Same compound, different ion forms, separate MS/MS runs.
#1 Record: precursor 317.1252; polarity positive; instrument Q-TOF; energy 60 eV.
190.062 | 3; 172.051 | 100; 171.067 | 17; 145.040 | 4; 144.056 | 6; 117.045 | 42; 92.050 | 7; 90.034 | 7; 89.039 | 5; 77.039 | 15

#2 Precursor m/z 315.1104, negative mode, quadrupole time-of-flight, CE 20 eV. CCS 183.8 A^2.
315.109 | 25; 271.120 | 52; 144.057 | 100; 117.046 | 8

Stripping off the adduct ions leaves 316.1179 from 317.1252 as [M+H]+, 316.1177 from 315.1104 as [M-H]-.
FORMULA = C15H16N4O4
FRAGMENTS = from the [M-H]- precursor, 271.120 C14H15N4O2-; 144.057 C8H6N3-
SMILES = O=C(O)CC1COCCN1C(=O)c1ncn(-c2ccccc2)n1
